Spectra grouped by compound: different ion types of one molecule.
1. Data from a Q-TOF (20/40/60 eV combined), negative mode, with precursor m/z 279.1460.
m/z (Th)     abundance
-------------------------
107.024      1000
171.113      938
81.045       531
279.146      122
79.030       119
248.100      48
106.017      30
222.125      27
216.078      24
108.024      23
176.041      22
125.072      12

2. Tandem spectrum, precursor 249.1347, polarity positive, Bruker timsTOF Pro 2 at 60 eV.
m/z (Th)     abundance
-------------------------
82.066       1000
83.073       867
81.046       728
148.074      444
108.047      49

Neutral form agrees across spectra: 280.1533 from 279.1460 as [M-H]-; 280.1536 from 249.1347 as [M+H-CH3OH]+.
formula: C13H20N4O3
fragments: from the [M-H]- precursor, 171.113 C8H15N2O2-, 107.024 C5H3N2O-, 81.045 C4H5N2-, 79.030 C4H3N2-
smiles: CNC(=O)C1(COC)CCCN1C(=O)Cc1ccn[nH]1
